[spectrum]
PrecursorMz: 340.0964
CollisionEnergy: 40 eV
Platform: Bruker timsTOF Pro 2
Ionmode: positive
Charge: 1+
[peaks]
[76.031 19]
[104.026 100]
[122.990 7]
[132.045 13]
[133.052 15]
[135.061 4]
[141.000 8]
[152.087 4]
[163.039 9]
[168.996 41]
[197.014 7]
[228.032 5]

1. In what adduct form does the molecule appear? [M+H]+
2. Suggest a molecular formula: C14H17N3O5S
3. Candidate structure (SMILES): CON(C)S(=O)(=O)c1cccc(C(=O)Nc2c(C)noc2C)c1
4. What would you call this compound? N-(3,5-dimethyl-1,2-oxazol-4-yl)-3-[methoxy(methyl)sulfamoyl]benzamide
